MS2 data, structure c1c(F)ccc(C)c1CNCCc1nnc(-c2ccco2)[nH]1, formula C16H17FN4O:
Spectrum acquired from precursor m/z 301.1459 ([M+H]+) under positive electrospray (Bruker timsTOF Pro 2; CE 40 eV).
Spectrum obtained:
(77.040 | 6)
(103.055 | 13) [C8H7+]
(122.072 | 2) [C6H8N3+]
(123.061 | 100) [C8H8F+]
(150.067 | 3) [C7H8N3O+]
(177.078 | 3) [C8H9N4O+]
